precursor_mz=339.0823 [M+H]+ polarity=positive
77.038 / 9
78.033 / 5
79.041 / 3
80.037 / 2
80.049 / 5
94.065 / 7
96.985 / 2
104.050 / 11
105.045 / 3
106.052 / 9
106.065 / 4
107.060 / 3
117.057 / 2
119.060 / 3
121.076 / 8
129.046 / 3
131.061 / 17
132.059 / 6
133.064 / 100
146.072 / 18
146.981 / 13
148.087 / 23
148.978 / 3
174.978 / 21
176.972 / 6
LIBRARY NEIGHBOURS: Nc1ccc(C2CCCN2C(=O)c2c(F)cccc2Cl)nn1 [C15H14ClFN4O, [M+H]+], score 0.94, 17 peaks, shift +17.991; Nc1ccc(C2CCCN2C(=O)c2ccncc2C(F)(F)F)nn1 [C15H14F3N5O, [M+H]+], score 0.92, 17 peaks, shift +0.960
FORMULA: C15H13ClF2N4O
FRAGMENTS: 148.087 C8H10N3+; 146.981 C6H2ClF2+; 146.072 C8H8N3+; 131.061 C8H7N2+; 121.076 C7H9N2+; 106.052 C6H6N2+; 104.050 C7H6N+; 77.038 C6H5+
DIAGNOSTIC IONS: 77.038 = phenyl
SMILES: Nc1ccc(C2CCCN2C(=O)c2ccc(F)c(Cl)c2F)nn1
INSTRUMENT: Bruker timsTOF Pro 2
COLLISION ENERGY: 60 eV
CCS: 174.4
